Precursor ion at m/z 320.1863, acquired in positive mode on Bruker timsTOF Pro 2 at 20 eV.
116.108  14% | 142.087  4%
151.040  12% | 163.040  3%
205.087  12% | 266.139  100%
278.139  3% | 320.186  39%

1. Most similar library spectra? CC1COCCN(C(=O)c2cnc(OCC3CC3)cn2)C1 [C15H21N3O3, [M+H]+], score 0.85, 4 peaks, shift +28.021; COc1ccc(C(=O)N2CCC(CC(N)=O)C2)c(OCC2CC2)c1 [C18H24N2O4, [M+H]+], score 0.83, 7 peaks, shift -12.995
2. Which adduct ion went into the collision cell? [M+H]+
3. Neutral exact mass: 319.1784
4. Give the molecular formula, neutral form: C18H25NO4
5. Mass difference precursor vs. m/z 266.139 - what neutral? C4H6
6. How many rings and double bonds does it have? 7
7. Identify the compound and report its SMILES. COc1ccc(C(=O)N2CCC(CO)CC2)c(OCC2CC2)c1
8. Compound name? {1-[2-(cyclopropylmethoxy)-4-methoxybenzoyl]piperidin-4-yl}methanol
